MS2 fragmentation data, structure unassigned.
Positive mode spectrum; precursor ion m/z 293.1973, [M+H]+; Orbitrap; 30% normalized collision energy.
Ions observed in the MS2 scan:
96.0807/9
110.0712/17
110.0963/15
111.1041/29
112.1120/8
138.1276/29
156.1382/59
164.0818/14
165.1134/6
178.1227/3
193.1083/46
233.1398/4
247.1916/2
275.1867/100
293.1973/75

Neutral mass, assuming [M+H]+: 293.1973 - 1.0073 = 292.1900 Da.
5 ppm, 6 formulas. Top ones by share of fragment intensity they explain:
C15H24N4O2 +0.3 ppm, 100%
C8H24N10S -2.0 ppm, 23%
C10H25ClN8 +3.3 ppm, 42%
C12H25FN4O3 -3.6 ppm, 43%
Formula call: C15H24N4O2 | +0.3 ppm | RDBE 6
Interpreting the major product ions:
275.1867 C15H23N4O+, loss of water (H2O)
193.1083 C9H13N4O+, loss of C6H12O
164.0818 C8H10N3O+, loss of C7H15NO
156.1382 C9H18NO+, loss of C6H7N3O
138.1276 C9H16N+, loss of C6H9N3O2
111.1041 C7H13N+, loss of C8H12N3O2
110.0963 C7H12N+, loss of C8H13N3O2
110.0712 C5H8N3+, loss of C10H17NO2
96.0807 C6H10N+, loss of C9H15N3O2
These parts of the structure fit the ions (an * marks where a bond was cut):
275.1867 *C1CCN(C2CCN(c3cnn(C)c3)C2=O)CC1(C)C
164.0818 *C1CCN(c2cnn(C)c2)C1=O
156.1382 *CC(*)N1CCC(O)C(C)(C)C1
111.1041 *C1CCN(*)CC1(C)C
Candidate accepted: Cn1cc(N2CCC(N3CCC(O)C(C)(C)C3)C2=O)cn1, C15H24N4O2.
